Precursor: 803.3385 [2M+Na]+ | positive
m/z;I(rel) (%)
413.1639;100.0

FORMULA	C24H23FN2O2
RDBE	14
INSTRUMENT	Bruker timsTOF Pro 2
COLLISION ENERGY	60 eV
CCS	270.6
